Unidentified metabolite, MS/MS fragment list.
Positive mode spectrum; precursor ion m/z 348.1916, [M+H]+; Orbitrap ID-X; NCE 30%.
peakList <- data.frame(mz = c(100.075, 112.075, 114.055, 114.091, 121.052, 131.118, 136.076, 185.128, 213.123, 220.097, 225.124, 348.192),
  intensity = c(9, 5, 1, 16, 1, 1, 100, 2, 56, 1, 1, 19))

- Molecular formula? C18H25N3O4
- SMILES: C1C(=O)N(c2ccccc2OC)CC1C(=O)NCC1CN(C)CCO1
